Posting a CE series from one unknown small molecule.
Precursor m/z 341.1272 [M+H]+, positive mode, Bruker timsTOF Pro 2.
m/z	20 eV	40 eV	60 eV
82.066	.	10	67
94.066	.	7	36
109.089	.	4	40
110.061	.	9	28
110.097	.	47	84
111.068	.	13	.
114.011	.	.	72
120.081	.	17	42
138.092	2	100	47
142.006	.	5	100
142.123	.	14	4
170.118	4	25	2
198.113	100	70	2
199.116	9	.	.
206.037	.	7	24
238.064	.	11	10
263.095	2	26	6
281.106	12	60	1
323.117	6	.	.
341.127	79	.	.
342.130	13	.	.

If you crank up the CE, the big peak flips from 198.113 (C10H16NO3+) to 142.006 (C6H5ClNO+).
Determine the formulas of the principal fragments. 281.106 C14H18ClN2O2+; 263.095 C14H16ClN2O+; 238.064 C12H13ClNO2+; 206.037 C11H9ClNO+; 198.113 C10H16NO3+; 170.118 C9H16NO2+; 142.123 C8H16NO+; 142.006 C6H5ClNO+
Write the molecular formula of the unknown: C16H21ClN2O4
SMILES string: COC(=O)C(C)N1CCC(C(=O)Nc2cc(Cl)ccc2O)CC1
